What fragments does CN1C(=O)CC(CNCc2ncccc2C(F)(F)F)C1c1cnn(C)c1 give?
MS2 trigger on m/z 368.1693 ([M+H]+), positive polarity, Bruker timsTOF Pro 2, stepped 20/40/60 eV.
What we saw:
95.0610 38
121.0767 34
133.0267 25
133.0768 36
137.0518 24
140.0317 29
142.0470 60
149.0517 43
160.0377 200 C7H5F3N+
161.0452 168
161.0717 40 C9H9N2O+
169.0580 316
180.1138 55 C9H14N3O+
189.0643 999 C8H8F3N2+
255.0748 118 C12H10F3N2O+
337.1280 344 C16H16F3N4O+
368.1702 52 C17H21F3N5O+
Ion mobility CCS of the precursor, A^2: 182.9
